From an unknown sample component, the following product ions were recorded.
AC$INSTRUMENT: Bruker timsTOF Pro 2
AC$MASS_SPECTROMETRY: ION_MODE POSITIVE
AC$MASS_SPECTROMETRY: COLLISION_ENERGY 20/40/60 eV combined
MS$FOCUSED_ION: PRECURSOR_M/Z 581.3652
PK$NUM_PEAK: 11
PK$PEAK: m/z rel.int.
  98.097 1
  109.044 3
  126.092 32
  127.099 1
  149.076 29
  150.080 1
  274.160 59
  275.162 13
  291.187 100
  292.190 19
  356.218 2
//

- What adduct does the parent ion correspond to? [2M+H]+
- Which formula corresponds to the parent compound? C17H23FN2O
- Please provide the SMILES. CC1(C)NC(=O)CCC1NC1CC(c2cccc(F)c2)C1
- Name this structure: 5-{[3-(3-fluorophenyl)cyclobutyl]amino}-6,6-dimethylpiperidin-2-one
